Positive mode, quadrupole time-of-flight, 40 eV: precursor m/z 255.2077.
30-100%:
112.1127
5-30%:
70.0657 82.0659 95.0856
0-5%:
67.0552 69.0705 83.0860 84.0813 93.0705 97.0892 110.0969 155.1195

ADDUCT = [M+H]+
FORMULA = C14H26N2O2
GROUPS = alcohol; urea
SMILES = CC(C)(O)CN(C(=O)NC1CCC1(C)C)C1CC1
NAME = 3-cyclopropyl-1-(2,2-dimethylcyclobutyl)-3-(2-hydroxy-2-methylpropyl)urea
